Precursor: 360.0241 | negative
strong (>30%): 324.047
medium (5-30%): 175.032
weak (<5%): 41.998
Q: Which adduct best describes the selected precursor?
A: [M+Cl]-
Q: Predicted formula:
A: C13H15N3O3S2
Q: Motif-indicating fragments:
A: 41.998 = cyanate
Q: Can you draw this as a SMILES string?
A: CS(=O)(=O)CCNC(=O)Nc1cc(-c2ccccc2)ns1
Q: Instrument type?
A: Orbitrap ID-X
Q: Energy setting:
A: NCE 15
